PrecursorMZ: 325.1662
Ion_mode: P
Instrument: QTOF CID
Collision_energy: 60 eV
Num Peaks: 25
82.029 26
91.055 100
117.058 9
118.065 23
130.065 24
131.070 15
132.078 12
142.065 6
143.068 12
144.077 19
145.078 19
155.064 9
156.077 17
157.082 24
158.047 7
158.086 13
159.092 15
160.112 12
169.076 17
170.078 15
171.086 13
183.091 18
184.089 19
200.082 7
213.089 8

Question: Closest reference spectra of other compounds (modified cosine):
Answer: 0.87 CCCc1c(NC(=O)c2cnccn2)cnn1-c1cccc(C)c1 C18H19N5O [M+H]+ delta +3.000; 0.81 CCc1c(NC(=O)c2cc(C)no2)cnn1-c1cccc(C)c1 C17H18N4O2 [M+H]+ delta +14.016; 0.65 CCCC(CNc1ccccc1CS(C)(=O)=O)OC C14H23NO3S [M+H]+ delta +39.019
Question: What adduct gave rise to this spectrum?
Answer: [M+H]+
Question: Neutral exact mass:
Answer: 324.1586
Question: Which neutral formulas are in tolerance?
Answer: C18H20N4O2 (+0.9 ppm), C10H21F5N4O2 (+1.4 ppm), C15H24ClF3N2 (+2.8 ppm), C15H26F2O3S (+5.7 ppm); 34 CHNOPSFCl formulas within 10 ppm
Question: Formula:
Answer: C18H20N4O2
Question: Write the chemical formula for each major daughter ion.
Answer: 184.089 C11H10N3+; 183.091 C12H11N2+; 169.076 C11H9N2+; 91.055 C7H7+; 82.029 C4H4NO+
Question: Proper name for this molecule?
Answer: 3-methyl-N-[1-(3-methylphenyl)-5-propyl-1H-pyrazol-4-yl]-1,2-oxazole-5-carboxamide
Question: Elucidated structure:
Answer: CCCc1c(NC(=O)c2cc(C)no2)cnn1-c1cccc(C)c1
